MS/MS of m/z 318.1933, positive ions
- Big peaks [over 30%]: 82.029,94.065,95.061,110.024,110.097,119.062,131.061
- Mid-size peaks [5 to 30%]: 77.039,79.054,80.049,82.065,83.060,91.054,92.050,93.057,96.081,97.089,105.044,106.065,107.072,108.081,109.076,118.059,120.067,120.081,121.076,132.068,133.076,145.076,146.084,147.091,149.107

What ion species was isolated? [M+K]+
Determine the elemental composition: C16H29N3O
Which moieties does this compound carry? amide; secondary amine; tertiary amine; piperidine
Proposed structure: CNC(=O)CN1CCC(NC2CCC3CCC2C3)CC1
Which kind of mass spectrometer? Bruker timsTOF Pro 2
Energy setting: 60 eV
Collision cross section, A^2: 178.9
